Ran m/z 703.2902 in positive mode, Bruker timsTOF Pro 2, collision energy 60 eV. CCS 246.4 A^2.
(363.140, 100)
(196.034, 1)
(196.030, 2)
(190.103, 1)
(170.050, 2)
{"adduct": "[2M+Na]+", "formula": "C16H19F3N4O", "smiles": "Cc1cc(F)ccc1CC(C)NC(=O)Nc1ccn(CC(F)F)n1"}
